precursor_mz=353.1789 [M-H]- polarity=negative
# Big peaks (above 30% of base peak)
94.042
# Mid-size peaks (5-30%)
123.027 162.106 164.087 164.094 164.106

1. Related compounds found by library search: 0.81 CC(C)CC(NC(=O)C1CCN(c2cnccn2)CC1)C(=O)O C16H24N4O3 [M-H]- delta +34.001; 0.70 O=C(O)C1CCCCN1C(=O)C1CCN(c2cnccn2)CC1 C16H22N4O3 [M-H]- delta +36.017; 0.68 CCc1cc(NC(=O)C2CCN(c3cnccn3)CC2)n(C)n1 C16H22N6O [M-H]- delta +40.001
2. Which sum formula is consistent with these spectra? C20H23FN4O
3. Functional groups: amide; benzene ring; piperidine; aryl fluoride
4. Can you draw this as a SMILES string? O=C(NCC1(c2ccc(F)cc2)CC1)C1CCN(c2cnccn2)CC1
5. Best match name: N-{[1-(4-fluorophenyl)cyclopropyl]methyl}-1-(pyrazin-2-yl)piperidine-4-carboxamide
6. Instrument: Bruker timsTOF Pro 2
7. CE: 40 eV
8. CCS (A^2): 191.1
